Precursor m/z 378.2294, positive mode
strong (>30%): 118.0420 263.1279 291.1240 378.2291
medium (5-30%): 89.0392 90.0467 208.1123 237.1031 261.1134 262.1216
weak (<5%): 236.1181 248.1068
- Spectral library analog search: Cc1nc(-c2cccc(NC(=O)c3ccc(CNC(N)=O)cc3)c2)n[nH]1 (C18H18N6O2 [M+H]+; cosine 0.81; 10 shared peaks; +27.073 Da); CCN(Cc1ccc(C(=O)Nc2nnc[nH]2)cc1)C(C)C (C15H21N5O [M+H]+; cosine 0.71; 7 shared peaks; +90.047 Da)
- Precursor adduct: [M+H]+
- Monoisotopic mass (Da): 377.2216
- Formula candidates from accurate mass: C22H27N5O (+1.5 ppm), C18H32FNO6 (+2.0 ppm), C19H33F2NO2S (+5.6 ppm), C22H32FNOS (+8.6 ppm), C12H30F3N7OS (+9.7 ppm); 32 CHNOPSFCl formulas within 10 ppm
- Elemental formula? C22H27N5O
- Precursor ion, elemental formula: C22H28N5O+
- Top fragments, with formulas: 291.1240 C17H15N4O+; 263.1279 C16H15N4+; 262.1216 C18H16NO+; 261.1134 C16H13N4+; 248.1068 C17H14NO+; 90.0467 C7H6+; 89.0392 C7H5+
- How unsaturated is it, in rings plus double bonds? 12
- Structural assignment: CCN(Cc1ccc(C(=O)Nc2cccc(-c3n[nH]c(C)n3)c2)cc1)C(C)C
- Any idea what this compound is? 4-{[ethyl(propan-2-yl)amino]methyl}-N-[3-(5-methyl-1H-1,2,4-triazol-3-yl)phenyl]benzamide
- MS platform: Bruker timsTOF Pro 2
- Collision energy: 20/40/60 eV combined
- CCS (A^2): 188.0
